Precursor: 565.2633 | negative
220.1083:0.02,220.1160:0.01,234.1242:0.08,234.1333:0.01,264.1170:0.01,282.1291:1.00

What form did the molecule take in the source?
[2M-H]-
What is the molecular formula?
C13H21N3O2S
Q: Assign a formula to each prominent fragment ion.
234.1242 C12H16N3O2-
Molecular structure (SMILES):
CC(C)Cc1cc(C(=O)NCC2(O)CCSC2)[nH]n1
Name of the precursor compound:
N-[(3-hydroxythiolan-3-yl)methyl]-3-(2-methylpropyl)-1H-pyrazole-5-carboxamide
Instrument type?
Bruker timsTOF Pro 2
Energy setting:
40 eV
Collision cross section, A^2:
241.0
